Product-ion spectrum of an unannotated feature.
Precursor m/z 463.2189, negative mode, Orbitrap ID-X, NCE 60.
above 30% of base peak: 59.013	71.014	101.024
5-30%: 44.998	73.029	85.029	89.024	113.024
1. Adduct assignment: [M-H]-
2. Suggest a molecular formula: C21H36O11
3. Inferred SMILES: C1(OC2CC3(C)CCC2C(C)(C)O3)OC(COC2OCC(O)(CO)C2O)C(O)C(O)C1O
